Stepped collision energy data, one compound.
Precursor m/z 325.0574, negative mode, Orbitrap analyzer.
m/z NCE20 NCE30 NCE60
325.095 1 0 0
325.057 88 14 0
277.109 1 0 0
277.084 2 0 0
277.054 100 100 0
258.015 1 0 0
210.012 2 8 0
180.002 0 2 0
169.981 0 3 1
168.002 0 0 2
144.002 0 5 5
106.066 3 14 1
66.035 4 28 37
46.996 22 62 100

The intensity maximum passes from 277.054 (C14H11ClFN2O-) at low energy to 46.996 (CH3S-) at high energy.
Identify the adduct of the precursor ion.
[M-H]-
Which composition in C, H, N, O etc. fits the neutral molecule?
C15H16ClFN2OS
Structure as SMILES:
CSCCC(C(=O)Nc1ccc(F)c(Cl)c1)n1cccc1
